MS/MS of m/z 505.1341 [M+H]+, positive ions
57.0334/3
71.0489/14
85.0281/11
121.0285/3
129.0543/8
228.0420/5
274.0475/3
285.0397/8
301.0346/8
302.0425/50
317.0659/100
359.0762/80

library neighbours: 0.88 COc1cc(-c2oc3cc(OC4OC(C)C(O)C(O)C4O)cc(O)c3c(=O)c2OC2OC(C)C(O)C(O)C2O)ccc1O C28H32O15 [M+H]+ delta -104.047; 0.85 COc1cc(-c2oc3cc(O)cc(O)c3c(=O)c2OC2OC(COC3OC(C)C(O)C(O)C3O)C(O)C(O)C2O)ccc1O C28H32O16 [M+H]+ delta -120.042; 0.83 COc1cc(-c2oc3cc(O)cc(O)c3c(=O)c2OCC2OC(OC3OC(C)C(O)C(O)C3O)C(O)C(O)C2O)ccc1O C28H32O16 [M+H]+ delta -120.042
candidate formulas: C20H29ClN4O5S2 (+0.1 ppm), C24H24O12 (+0.1 ppm), C17H29F5O7S2 (-1.3 ppm), C30H13FN8 (+4.2 ppm), C18H34Cl2F3O4PS (+4.7 ppm); 269 CHNOPSFCl formulas within 5 ppm
formula: C24H24O12
fragments: 359.0762 C18H15O8+, 317.0659 C16H13O7+, 302.0425 C15H10O7+
class: Flavonoid glycosides
smiles: COc1cc(O)c2c(=O)c(OC3OC(C)C(O)C(O)C3O)c(-c3ccc(O)cc3)oc2c1OC(C)=O
instrument: Orbitrap ID-X, MSn scans merged into one pseudo-MS2
collision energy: NCE 15/20/40/60 merged
